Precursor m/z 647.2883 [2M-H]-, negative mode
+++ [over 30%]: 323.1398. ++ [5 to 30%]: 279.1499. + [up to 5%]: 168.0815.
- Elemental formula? C19H20N2O3
- What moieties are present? carboxylic acid, amide, benzene ring, pyridine, piperidine
- Structure, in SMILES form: C1CC1c1cc(C(=O)N2CCCC(C(=O)O)C2)c2ccccc2n1
- MS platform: Bruker timsTOF Pro 2
- Energy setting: 40 eV
- Collision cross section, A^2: 251.3
